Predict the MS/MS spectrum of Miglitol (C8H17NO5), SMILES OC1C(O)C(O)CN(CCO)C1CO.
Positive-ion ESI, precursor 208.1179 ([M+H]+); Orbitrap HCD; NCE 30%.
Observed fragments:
ABUNDANT, above 30% of base peak: 74.0598 [C3H8NO+], 146.0810 [C6H12NO3+], 190.1073 [C8H16NO4+], 208.1182 [C8H18NO5+]
LESS ABUNDANT, 5-30%: 69.0333 [C4H5O+], 86.0597 [C4H8NO+], 88.0754 [C4H10NO+], 104.0702 [C4H10NO2+], 112.0754 [C6H10NO+], 126.0913 [C7H12NO+], 130.0861 [C6H12NO2+], 142.0862 [C7H12NO2+], 154.0861 [C8H12NO2+], 172.0967 [C8H14NO3+]
LOW ABUNDANCE, below 5%: 56.0495 [C3H6N+], 58.0650 [C3H8N+], 82.0650 [C5H8N+], 116.0710 [C5H10NO2+], 124.0760 [C7H10NO+]
